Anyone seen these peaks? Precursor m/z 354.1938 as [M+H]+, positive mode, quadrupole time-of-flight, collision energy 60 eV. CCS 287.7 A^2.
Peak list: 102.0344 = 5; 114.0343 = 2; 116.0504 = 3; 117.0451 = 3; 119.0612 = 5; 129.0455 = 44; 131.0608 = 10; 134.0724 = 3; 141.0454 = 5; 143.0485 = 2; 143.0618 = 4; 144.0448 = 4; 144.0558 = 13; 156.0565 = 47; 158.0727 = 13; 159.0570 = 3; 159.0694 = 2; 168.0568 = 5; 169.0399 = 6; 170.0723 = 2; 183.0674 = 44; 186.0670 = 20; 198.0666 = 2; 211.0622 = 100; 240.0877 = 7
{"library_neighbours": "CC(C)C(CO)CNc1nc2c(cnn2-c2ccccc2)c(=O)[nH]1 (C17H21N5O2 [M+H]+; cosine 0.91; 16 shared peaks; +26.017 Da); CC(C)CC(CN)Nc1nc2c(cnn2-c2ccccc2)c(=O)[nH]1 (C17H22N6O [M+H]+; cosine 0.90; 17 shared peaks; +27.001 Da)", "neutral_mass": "353.1852", "formula": "C19H23N5O2", "groups": "alcohol; benzene ring; pyrazole; pyrimidine", "smiles": "n1(-c2ccccc2)ncc2c(=O)[nH]c(NCC(O)C3CCCCC3)nc21"}
